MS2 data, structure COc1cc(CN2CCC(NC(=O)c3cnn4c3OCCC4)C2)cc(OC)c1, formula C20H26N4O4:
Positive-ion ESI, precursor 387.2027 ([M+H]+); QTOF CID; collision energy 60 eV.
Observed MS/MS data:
Mz: [77.0388, 91.0549, 108.0577, 121.0653, 123.0194, 151.0510, 151.0760]
I: [6, 11, 2, 9, 100, 48, 28]
CCS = 199.8
